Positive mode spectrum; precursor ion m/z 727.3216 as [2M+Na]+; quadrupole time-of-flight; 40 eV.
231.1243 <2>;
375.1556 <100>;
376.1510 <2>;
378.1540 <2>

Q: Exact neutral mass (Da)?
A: 352.1648
Q: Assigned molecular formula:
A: C18H20N6O2
Q: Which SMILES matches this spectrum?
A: C1C(OC)CC(CNC(=O)c2n[nH]c3ccccc23)N1c1ccncn1
Q: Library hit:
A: N-{[(2R,4R)-4-methoxy-1-(pyrimidin-4-yl)pyrrolidin-2-yl]methyl}-1H-indazole-3-carboxamide
